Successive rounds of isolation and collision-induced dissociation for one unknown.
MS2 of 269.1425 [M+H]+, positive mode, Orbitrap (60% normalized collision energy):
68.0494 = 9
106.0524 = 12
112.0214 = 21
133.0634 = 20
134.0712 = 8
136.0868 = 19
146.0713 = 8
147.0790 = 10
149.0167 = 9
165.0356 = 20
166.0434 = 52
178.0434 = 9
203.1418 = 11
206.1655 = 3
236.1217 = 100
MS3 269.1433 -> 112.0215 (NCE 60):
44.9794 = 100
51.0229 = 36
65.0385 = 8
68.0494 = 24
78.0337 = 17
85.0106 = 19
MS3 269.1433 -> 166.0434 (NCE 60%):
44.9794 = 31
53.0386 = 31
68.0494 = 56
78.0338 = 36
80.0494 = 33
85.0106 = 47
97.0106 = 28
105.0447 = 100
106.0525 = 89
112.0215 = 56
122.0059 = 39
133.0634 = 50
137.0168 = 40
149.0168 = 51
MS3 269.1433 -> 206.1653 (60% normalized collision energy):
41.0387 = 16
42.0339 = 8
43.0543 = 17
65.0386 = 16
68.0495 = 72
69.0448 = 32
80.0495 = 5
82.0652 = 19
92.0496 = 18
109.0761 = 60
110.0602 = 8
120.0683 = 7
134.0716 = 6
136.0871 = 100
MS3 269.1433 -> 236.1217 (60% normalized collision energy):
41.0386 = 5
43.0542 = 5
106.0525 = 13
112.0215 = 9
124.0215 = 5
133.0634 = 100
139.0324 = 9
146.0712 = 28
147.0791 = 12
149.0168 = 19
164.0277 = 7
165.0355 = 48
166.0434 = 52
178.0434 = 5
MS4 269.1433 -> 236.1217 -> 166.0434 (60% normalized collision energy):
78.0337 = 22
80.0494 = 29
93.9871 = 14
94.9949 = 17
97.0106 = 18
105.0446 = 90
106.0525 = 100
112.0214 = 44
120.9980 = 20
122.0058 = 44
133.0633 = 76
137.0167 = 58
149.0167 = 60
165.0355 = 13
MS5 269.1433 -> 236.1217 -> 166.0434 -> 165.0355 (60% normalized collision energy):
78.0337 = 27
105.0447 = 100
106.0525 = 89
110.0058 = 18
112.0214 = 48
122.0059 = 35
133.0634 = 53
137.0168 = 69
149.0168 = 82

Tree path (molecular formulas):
C12H21N4OS+ -(C5H13NO)-> C7H8N3S+
C12H21N4OS+ -(HNOS)-> C12H20N3+
C12H21N4OS+ -(H3NO)-> C12H18N3S+ -(C5H10)-> C7H8N3S+ -(H)-> C7H7N3S+
Top-ranked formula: C12H20N4OS
Any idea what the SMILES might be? CC(C)CCNc1ncnc2c1S(=N)(=O)CCC2
